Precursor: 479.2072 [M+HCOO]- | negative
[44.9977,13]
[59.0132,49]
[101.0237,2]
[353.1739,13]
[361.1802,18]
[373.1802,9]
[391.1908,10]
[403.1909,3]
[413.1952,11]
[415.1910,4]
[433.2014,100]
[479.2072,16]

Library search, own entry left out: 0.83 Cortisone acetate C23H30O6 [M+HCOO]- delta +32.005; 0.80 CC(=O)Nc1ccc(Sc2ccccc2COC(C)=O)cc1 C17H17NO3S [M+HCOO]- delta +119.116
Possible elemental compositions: C13H33ClFN8O3P (+1.0 ppm), C24H31FO6 (-3.4 ppm), C12H31FN8O6S (+4.3 ppm); 73 CHNOPSFCl formulas within 5 ppm
Which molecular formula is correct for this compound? C24H31FO6
What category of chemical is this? Pregnane steroids
What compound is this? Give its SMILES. CC(=O)OCC(=O)C1(O)C(C)CC2C3CCC4=CC(=O)C=CC4(C)C3(F)C(O)CC21C
Library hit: Dexamethasone acetate
Which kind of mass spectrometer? Orbitrap ID-X
Which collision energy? NCE 15%
